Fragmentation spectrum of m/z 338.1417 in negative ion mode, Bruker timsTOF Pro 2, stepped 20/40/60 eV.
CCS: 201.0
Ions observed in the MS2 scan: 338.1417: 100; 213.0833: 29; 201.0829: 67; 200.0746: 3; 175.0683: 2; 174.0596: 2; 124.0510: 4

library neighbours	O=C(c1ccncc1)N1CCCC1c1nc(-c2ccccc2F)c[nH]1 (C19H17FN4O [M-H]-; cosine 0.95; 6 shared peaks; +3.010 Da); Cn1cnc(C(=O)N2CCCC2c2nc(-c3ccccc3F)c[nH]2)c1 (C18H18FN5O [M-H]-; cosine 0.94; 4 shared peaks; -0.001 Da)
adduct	[M-H]-
formula	C18H18FN5O
smiles	Cn1cc(C(=O)N2CCCC2c2nc(-c3ccccc3F)c[nH]2)cn1
